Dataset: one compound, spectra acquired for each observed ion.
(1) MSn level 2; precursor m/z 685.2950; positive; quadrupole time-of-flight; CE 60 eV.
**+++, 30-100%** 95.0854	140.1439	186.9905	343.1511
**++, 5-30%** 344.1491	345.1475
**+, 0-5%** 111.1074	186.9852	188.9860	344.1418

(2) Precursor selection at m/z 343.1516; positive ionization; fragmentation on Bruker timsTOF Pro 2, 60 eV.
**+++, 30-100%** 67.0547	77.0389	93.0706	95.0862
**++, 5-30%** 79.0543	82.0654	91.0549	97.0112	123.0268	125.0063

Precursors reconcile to 342.1439 from 685.2950 as [2M+H]+, 342.1443 from 343.1516 as [M+H]+.
- Write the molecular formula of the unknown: C16H26N2O2S2
- Identify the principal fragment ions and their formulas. from the [2M+H]+ precursor, 343.1511 C16H27N2O2S2+; 140.1439 C9H18N+; 95.0854 C7H11+
- Which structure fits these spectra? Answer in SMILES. c1ccc(SC)c(S(=O)(=O)NC2CCC(CN(C)C)CC2)c1
